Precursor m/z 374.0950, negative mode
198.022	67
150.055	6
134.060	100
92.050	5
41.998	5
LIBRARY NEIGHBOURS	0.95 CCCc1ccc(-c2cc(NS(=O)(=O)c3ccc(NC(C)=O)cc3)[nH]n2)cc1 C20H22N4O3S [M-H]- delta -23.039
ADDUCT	[M+Cl]-
NEUTRAL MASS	339.1253
FORMULA	C15H21N3O4S
FRAGMENTS	198.022 C8H8NO3S-, 92.050 C6H6N-, 41.998 CNO-
SMILES	CC(=O)Nc1ccc(S(=O)(=O)NNC(=O)C2CCCCC2)cc1
NAME	N-(4-{[2-(cyclohexylcarbonyl)hydrazino]sulfonyl}phenyl)acetamide
INSTRUMENT	Orbitrap ID-X
COLLISION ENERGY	NCE 60%
